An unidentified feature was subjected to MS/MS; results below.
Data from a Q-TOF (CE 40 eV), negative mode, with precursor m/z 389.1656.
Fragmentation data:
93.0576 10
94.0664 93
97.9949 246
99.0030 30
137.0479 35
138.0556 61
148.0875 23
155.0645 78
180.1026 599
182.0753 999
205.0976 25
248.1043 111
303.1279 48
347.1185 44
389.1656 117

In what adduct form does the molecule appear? [M-H]-
Identify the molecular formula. C19H26N4O3S
Deduced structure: Cc1[nH]c(C(=O)Nc2ncc(C3CCNCC3)s2)c(C)c1C(=O)OC(C)C
Name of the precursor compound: propan-2-yl 2,4-dimethyl-5-{[5-(piperidin-4-yl)-1,3-thiazol-2-yl]carbamoyl}-1H-pyrrole-3-carboxylate
